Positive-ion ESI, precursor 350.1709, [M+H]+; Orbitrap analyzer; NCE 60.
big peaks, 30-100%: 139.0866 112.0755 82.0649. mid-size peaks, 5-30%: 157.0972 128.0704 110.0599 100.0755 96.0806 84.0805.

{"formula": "C17H23N3O5", "smiles": "N(C)(C(=O)CN1CCCC(O)(C(N)=O)C1)c1ccccc1C(=O)OC"}
